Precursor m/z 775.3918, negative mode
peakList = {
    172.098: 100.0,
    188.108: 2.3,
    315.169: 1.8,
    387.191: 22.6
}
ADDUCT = [2M-H]-
FORMULA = C21H28N2O5
SMILES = Cc1ccc(N2CCC(C(=O)N(CCC(=O)O)C3CCOCC3)C2=O)cc1C
INSTRUMENT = Bruker timsTOF Pro 2
COLLISION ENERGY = 40 eV
CCS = 270.6
